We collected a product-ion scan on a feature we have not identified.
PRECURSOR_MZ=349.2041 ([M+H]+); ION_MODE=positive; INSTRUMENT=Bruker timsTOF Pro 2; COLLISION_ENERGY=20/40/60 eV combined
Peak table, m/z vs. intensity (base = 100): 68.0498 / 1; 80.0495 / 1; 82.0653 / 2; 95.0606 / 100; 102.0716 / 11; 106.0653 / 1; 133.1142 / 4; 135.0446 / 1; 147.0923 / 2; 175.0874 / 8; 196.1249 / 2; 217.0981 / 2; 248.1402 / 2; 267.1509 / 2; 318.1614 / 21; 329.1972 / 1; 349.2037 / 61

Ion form [M+H]+; neutral M computed as 349.2041 - 1.0073 = 348.1968.
Mass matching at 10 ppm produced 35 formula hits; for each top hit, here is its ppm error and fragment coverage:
C11H25FN10S 0.0 ppm, 95%
C18H25FN4O2 +1.9 ppm, 100%
C13H26ClFN8 +4.4 ppm, 98%
Tie-break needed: C18H25FN4O2 = C13H26ClFN8 on fragment coverage. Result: C18H25FN4O2 (+1.9 ppm, RDBE 8).
Given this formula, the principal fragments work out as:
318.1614 C17H21FN3O2+, loss of methylamine (CH5N)
133.1142 C6H14FN2+, loss of C12H12N2O2
102.0716 C5H9FN+, loss of C13H17N3O2
95.0606 C5H7N2+, loss of C13H19FN2O2
Observed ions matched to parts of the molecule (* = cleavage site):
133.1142 *N(C)CC1CC(F)CN1*
95.0606 *Cc1ccnn1C
The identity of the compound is CN(CC1CC(F)CN1Cc1ccnn1C)C(=O)CCc1ccoc1, formula C18H25FN4O2.
Can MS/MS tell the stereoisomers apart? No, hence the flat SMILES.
